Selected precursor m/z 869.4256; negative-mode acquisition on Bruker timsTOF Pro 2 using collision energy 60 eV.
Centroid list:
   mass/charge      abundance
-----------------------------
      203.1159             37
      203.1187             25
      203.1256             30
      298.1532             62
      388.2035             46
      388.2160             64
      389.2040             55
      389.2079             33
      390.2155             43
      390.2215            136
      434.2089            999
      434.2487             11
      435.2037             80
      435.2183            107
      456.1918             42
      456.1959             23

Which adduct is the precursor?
[2M-H]-
Elemental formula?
C25H29N3O4
Fragment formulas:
434.2089 C25H28N3O4-; 388.2035 C24H26N3O2-
Structure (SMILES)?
O=C(Nc1cccc(C(=O)N2CCCCC2C(=O)O)c1)C1CCCN1Cc1ccccc1
